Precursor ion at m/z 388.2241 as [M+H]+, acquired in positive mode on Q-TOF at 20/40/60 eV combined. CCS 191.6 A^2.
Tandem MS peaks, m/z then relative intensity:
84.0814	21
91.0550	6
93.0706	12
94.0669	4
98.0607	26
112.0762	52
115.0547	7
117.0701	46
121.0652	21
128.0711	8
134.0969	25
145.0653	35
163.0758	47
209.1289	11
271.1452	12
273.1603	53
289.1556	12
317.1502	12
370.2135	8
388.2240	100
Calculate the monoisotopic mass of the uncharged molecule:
387.2158
For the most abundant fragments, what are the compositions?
273.1603 C16H21N2O2+, 163.0758 C10H11O2+, 112.0762 C6H10NO+
The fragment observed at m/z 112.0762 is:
C6H10NO+
What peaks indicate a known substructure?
84.0814 = tetrahydropyridinium (piperidine type)
Formula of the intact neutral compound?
C21H29N3O4
How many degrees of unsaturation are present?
9
SMILES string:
Cc1ccc(C(CNC(=O)C2CCN(C(=O)N3CCCC3)CC2)C(=O)O)cc1
